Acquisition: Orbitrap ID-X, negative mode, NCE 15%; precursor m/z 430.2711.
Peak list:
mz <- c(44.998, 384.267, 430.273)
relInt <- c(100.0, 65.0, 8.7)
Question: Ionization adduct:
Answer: [M+HCOO]-
Question: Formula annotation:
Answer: C23H35N3O2
Question: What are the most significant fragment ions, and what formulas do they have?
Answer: 384.267 C23H34N3O2-
Question: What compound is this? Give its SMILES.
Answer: Cc1[nH]c(C(=O)N2CCC(CC(=O)NCCC3=CCCCC3)CC2)c(C)c1C
Question: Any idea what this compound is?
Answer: N-[2-(CYCLOHEX-1-EN-1-YL)ETHYL]-2-[1-(3,4,5-TRIMETHYL-1H-PYRROLE-2-CARBONYL)PIPERIDIN-4-YL]ACETAMIDE
